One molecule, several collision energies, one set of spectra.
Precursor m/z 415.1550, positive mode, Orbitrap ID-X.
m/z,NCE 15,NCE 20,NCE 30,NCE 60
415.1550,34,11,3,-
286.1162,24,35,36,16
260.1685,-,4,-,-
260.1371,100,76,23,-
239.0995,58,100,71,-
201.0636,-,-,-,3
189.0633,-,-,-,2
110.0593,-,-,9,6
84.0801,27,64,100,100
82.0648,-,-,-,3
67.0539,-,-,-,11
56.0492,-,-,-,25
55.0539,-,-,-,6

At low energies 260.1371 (C12H17F3N3+) dominates the spectrum; 84.0801 (C5H10N+) does so at high energies.
Q: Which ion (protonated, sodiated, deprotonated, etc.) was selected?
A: [M+H]+
Q: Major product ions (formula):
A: 286.1162 C13H15F3N3O+; 260.1371 C12H17F3N3+; 239.0995 C12H13F2N2O+; 84.0801 C5H10N+; 67.0539 C5H7+; 56.0492 C3H6N+
Q: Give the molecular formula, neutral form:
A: C19H19F5N4O
Q: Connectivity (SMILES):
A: CN(c1ncccc1C(F)(F)F)C1CCCN(C(=O)Nc2c(F)cccc2F)C1
Q: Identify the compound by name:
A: N-(2,6-difluorophenyl)-3-{methyl[3-(trifluoromethyl)pyridin-2-yl]amino}piperidine-1-carboxamide
